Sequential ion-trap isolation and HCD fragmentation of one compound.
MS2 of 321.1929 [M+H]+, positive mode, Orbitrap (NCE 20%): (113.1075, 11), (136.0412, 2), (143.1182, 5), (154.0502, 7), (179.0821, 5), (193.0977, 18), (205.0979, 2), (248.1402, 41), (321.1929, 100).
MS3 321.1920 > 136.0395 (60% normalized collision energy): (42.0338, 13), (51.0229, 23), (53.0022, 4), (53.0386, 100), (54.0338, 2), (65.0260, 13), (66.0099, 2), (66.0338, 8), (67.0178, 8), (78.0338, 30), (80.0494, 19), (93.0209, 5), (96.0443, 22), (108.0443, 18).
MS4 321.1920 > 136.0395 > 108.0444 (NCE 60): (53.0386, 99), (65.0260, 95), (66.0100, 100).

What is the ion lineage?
C16H25N4O3+ -(C9H19N3O)-> C7H6NO2+ -(CO)-> C6H6NO+
Question: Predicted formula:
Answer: C16H24N4O3
Question: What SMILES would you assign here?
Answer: CCNC(=O)CN1CCCN(C(=O)c2cccn(C)c2=O)CC1
Question: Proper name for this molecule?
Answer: N-ethyl-2-[4-(1-methyl-2-oxo-1,2-dihydropyridine-3-carbonyl)-1,4-diazepan-1-yl]acetamide
